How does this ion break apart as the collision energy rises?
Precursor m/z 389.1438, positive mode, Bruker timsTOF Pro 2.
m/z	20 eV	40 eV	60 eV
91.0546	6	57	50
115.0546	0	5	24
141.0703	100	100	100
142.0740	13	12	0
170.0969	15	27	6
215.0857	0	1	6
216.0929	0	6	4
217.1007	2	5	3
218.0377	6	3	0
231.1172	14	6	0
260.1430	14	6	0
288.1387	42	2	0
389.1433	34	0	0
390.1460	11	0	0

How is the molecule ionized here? [M+H]+
Fragment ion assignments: 288.1387 C20H18NO+, 260.1430 C19H18N+, 170.0969 C12H12N+, 141.0703 C11H9+, 91.0546 C7H7+
Assigned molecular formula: C22H20N4OS
Which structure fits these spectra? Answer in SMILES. CN(Cc1ccc2ccccc2c1)C(=O)c1ccc(CSc2nnc[nH]2)cc1
Proper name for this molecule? N-methyl-N-[(naphthalen-2-yl)methyl]-4-[(4H-1,2,4-triazol-3-ylsulfanyl)methyl]benzamide
